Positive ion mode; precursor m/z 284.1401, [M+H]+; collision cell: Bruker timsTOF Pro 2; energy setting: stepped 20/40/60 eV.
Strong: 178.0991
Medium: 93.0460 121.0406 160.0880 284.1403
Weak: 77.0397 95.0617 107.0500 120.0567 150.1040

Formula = C16H17N3O2
Smiles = Cc1ccc(C(=O)N2Cc3ccccc3OC(C)C2)nn1
Name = 2-methyl-4-(6-methylpyridazine-3-carbonyl)-2,3,4,5-tetrahydro-1,4-benzoxazepine
